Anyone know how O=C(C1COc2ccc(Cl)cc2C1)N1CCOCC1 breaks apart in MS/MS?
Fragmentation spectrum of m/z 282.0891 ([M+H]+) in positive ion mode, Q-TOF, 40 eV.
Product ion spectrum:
**W (≤ 5 %)** 142.0863
**M (5–30 %)** 141.0110 131.0502 114.0561 100.0768 77.0390 70.0657 70.0290
**S (> 30 %)** 167.0267 139.0318 132.0581 103.0551 88.0764
CCS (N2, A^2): 162.3
